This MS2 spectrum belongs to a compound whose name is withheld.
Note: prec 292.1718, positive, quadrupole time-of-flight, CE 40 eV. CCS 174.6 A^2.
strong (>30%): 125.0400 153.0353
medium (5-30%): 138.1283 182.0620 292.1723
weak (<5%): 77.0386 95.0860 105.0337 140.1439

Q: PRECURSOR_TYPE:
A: [M+H]+
Q: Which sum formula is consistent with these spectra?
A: C17H22FNO2
Q: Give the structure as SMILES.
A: O=C(O)c1ccc(CN2CCC3(CCCCC3)C2)cc1F
